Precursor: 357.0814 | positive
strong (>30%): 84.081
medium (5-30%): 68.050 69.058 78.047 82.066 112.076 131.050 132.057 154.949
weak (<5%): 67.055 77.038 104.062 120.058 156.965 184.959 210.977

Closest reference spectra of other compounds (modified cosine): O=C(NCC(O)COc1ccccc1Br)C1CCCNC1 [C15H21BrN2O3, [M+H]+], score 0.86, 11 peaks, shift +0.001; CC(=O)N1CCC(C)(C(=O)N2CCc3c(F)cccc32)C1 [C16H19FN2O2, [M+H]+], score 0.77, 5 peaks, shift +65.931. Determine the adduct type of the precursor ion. [M+H]+. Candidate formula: C15H21BrN2O3. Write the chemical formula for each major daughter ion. 154.949 C6H4Br+, 132.057 C9H8O+, 131.050 C9H7O+, 112.076 C6H10NO+, 84.081 C5H10N+, 82.066 C5H8N+, 69.058 C4H7N+, 68.050 C4H6N+. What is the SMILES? c1ccc(Br)c(OCC(O)CNC(=O)C2(C)CCNC2)c1. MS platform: Bruker timsTOF Pro 2. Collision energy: 60 eV. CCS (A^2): 175.1.
